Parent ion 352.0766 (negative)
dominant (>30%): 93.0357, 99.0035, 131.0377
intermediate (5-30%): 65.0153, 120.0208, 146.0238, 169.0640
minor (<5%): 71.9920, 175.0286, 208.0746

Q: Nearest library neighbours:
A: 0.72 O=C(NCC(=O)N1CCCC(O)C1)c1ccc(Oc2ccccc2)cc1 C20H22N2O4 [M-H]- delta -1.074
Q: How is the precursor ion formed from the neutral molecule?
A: [M-H]-
Q: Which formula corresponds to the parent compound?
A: C18H15N3O3S
Q: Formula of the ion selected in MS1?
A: C18H14N3O3S-
Q: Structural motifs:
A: amide, benzene ring, thiazole
Q: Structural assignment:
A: O=C(CNC(=O)c1ccc(Oc2ccccc2)cc1)Nc1nccs1
Q: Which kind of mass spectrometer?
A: Bruker timsTOF Pro 2
Q: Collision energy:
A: 60 eV
Q: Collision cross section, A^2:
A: 193.2
